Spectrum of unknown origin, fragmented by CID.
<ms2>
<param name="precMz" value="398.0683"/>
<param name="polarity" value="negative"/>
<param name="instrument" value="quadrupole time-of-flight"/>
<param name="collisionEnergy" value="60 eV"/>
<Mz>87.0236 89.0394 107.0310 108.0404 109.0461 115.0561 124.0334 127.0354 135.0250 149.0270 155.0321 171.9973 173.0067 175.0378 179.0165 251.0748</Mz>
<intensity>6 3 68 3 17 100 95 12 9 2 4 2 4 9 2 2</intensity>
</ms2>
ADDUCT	[M-H]-
NEUTRAL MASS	399.0752
PRECURSOR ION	C18H15F3NO4S-
FRAGMENTS	175.0378 C8H6F3O-, 135.0250 C8H4FO-, 127.0354 C7H5F2-, 124.0334 C7H5FO-, 109.0461 C7H6F-, 87.0236 C7H3-
FORMULA	C18H16F3NO4S
RDBE	10
GROUPS	amide, benzene ring, aryl fluoride
SMILES	O=C(Cc1ccc(OC(F)F)c(F)c1)NC1CS(=O)(=O)Cc2ccccc21
